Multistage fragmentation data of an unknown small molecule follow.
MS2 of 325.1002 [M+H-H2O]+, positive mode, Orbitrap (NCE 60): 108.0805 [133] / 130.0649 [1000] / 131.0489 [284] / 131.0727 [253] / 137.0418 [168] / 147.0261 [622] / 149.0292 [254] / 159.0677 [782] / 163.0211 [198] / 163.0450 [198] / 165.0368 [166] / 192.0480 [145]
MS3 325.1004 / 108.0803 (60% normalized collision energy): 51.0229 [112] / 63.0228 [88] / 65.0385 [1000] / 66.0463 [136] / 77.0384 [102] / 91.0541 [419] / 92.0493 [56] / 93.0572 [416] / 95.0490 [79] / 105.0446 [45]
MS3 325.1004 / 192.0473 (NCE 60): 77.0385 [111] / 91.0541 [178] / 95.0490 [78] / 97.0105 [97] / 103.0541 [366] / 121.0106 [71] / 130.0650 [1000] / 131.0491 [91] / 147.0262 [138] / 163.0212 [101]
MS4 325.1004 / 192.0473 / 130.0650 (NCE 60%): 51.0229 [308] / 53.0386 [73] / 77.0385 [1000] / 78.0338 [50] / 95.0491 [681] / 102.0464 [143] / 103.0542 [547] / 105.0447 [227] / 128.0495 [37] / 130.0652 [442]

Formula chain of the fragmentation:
C18H17N2O2S+, minus C11H7NO2S gives C7H10N+
C18H17N2O2S+, minus C8H7NO gives C10H10NOS+, minus CH2OS gives C9H8N+
Which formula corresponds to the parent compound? C18H18N2O3S
Structure, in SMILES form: Cc1ccccc1NC(=O)NCC(O)c1ccc(-c2ccco2)s1
